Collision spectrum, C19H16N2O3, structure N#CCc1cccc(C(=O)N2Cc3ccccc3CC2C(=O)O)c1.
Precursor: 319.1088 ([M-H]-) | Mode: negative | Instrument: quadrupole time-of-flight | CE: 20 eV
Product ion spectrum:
STRONG [above 30% of base peak]: 275.1197 [C18H15N2O-], 319.1093 [C19H15N2O3-]
MEDIUM [5-30%]: 158.0609 [C10H8NO-], 248.1093 [C17H14NO-], 257.1094 [C18H13N2-]
WEAK [below 5%]: 116.0497 [C8H6N-], 130.0656 [C9H8N-], 144.0457 [C9H6NO-], 246.0928 [C17H12NO-], 247.1245 [C17H15N2-]
CCS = 179.5
